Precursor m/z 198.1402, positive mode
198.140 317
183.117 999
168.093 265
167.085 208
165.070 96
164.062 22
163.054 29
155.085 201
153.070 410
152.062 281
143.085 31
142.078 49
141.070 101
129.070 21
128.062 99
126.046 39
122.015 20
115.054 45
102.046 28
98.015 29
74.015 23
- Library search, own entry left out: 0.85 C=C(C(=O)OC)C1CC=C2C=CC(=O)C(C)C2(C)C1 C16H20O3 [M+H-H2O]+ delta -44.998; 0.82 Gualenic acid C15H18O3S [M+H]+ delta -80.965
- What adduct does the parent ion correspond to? [M]+
- Possible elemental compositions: C15H18 (-0.5 ppm), C5H16F2N6 (+1.5 ppm)
- Predicted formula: C15H18
- Formula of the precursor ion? C15H18+
- Structure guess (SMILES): Cc1ccc(C(C)C)cc2c(C)ccc1-2
- Name: guaiazulene
- MS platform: Orbitrap ID-X, MSn scans merged into one pseudo-MS2
- Energy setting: NCE 20/30/40/60 merged
